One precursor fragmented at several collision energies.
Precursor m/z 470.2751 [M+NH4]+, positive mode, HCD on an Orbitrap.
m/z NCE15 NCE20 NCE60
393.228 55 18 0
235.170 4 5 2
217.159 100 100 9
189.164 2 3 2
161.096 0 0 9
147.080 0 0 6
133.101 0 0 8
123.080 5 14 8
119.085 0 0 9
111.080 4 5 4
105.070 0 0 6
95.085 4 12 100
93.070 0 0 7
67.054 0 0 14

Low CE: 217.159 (C15H21O+) most intense. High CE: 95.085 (C7H11+) most intense.
Fragments	393.228 C22H33O6+; 217.159 C15H21O+; 123.080 C8H11O+; 95.085 C7H11+; 67.054 C5H7+
Formula	C24H36O8
Smiles	CC(=O)OC(C)C(C)(O)C(=O)OC1CCC2(C)CC(=O)C(=C(C)C)CC2C1(C)OC(C)=O
